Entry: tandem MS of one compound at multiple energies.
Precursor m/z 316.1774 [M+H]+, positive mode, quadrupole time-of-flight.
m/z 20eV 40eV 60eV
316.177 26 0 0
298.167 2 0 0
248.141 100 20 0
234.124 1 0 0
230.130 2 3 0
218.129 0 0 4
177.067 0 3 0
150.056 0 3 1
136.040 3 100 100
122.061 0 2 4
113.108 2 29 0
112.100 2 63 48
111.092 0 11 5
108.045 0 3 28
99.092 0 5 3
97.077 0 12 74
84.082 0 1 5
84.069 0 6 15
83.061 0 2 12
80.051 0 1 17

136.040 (C7H6NO2+) becomes the base peak at high energy, while 248.141 (C13H18N3O2+) holds that role at low energy.
1. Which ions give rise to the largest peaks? 248.141 C13H18N3O2+; 136.040 C7H6NO2+; 113.108 C6H13N2+; 112.100 C6H12N2+; 111.092 C6H11N2+; 108.045 C6H6NO+; 97.077 C5H9N2+; 84.069 C4H8N2+
2. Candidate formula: C16H21N5O2
3. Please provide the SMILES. N1(CC)CCN(C(=O)c2ccc(C)[nH]c2=O)CC1c1ncc[nH]1
